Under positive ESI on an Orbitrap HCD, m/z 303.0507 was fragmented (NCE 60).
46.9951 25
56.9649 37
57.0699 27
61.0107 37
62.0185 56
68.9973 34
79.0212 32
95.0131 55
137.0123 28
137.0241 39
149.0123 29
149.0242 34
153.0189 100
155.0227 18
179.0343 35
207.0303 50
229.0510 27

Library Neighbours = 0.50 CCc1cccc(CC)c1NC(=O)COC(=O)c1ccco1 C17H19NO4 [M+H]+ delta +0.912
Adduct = [M+H]+
Candidate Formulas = C8H7F5N4O3 (-1.3 ppm), C15H10O7 (+2.6 ppm), C9H11FN6OS2 (+4.8 ppm); 35 CHNOPSFCl formulas within 5 ppm
Formula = C15H10O7
Smiles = O=c1c(O)c(-c2c(O)cccc2O)oc2cc(O)cc(O)c12
Name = Viscidulin I
